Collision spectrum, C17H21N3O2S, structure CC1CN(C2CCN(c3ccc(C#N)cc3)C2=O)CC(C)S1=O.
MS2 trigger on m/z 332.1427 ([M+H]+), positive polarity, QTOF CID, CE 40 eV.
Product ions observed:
m/z;height;assignment
73.012;0.14;C3H5S+
84.082;0.79;C5H10N+
91.022;0.19;C3H7OS+
129.045;0.04;C8H5N2+
131.061;1.00;C8H7N2+
145.077;0.08;C9H9N2+
157.077;0.05;C10H9N2+
171.092;0.11;C11H11N2+
185.072;0.09;C11H9N2O+
186.078;0.05;C11H10N2O+
214.098;0.04;C12H12N3O+
242.130;0.35;C14H16N3O+
